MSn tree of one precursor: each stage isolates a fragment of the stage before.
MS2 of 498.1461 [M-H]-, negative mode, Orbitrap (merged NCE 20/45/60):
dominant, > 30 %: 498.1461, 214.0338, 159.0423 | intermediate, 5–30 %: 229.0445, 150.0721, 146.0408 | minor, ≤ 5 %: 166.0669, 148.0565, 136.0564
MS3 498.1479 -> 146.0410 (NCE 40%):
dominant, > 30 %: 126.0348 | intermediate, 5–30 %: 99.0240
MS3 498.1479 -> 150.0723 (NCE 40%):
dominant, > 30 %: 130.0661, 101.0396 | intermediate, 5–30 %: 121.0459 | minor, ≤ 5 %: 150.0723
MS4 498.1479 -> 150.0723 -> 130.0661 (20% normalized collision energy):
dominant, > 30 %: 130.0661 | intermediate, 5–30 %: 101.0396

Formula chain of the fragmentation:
C23H24F4N3O3S- -(C14H15F3N2O3S)-> C9H9FN- -(FH)-> C9H8N-
Which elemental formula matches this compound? C23H25F4N3O3S
Which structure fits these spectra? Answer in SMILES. c1(CC(NS(=O)(=O)c2cc(F)c3c(c2)CCNC3)C(=O)N2CCCC2)cccc(C(F)(F)F)c1
Structure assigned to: PFI-2
